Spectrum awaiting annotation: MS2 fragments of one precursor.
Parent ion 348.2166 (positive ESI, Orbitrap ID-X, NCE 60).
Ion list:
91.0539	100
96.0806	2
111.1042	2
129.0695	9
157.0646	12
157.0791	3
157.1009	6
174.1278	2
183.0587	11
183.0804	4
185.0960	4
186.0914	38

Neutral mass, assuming [M+H]+: 348.2166 - 1.0073 = 347.2093 Da.
13 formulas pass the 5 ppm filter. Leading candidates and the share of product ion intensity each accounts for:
C20H29NO4 -1.0 ppm, 91%
C21H30FNS +3.0 ppm, 63%
C21H25N5 -4.8 ppm, 63%
No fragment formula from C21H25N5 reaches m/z 186.0914, yet C20H29NO4 explains it as C12H12NO+.
Fragment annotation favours C20H29NO4, with a -1.0 ppm error and RDBE of 7.
Given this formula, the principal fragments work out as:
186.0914 C12H12NO+, loss of C8H18O3
185.0960 C13H13O+, loss of C7H17NO3
183.0804 C13H11O+, loss of C7H19NO3
157.1009 C12H13+, loss of C8H17NO4
157.0646 C11H9O+, loss of C9H21NO3
129.0695 C10H9+, loss of C10H21NO4
91.0539 C7H7+, loss of C13H23NO4; benzyl/tropylium
For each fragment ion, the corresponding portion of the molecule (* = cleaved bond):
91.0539 *Cc1ccccc1
We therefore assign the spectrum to CCOC(=O)C1(Cc2ccccc2)CCCN(C(=O)OC(C)(C)C)C1, a compound of formula C20H29NO4.
